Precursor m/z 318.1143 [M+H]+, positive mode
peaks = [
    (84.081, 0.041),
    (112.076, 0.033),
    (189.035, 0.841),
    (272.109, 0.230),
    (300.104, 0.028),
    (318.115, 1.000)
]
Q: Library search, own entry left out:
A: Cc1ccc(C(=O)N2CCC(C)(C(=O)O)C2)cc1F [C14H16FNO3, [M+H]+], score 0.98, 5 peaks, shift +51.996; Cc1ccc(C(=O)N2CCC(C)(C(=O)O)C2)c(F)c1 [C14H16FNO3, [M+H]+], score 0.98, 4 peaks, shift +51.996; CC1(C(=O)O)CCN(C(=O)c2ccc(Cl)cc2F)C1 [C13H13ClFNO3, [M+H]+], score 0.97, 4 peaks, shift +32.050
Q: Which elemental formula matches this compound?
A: C17H16FNO4
Q: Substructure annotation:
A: carboxylic acid; amide; benzene ring; pyrrolidine; furan; aryl fluoride
Q: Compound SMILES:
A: o1c(C(=O)N2CCC(C)(C(=O)O)C2)ccc1-c1ccc(F)cc1
Q: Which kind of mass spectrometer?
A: Bruker timsTOF Pro 2
Q: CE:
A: 20 eV
Q: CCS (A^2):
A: 174.3
